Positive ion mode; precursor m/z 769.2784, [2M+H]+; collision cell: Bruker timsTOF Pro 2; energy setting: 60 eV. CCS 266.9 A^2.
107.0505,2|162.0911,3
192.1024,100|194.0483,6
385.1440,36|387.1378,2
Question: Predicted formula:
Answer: C20H21ClN4O2
Question: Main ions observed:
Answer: 194.0483 C9H9ClN3+, 192.1024 C11H14NO2+
Question: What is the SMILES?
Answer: Cn1c(CN2CCOC(c3cccc(O)c3)C2)nnc1-c1ccc(Cl)cc1
